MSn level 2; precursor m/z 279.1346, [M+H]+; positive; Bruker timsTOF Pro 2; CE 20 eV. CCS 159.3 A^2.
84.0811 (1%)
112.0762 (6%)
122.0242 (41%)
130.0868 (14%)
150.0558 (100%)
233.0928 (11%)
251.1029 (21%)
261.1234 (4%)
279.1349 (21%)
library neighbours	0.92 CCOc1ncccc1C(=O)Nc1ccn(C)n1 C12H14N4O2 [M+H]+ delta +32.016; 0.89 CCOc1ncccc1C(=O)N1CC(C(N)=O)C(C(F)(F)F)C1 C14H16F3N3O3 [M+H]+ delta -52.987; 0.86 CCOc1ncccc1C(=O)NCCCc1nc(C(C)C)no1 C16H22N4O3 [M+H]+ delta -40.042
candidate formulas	C14H18N2O4 (+2.4 ppm), C12H23O5P (-3.5 ppm), C9H18F4N2O3 (+7.1 ppm); 20 CHNOPSFCl formulas within 10 ppm
formula	C14H18N2O4
fragments	251.1029 C12H15N2O4+; 233.0928 C12H13N2O3+; 150.0558 C8H8NO2+; 130.0868 C6H12NO2+; 122.0242 C6H4NO2+
smiles	CCOc1ncccc1C(=O)N1CCCC(C(=O)O)C1
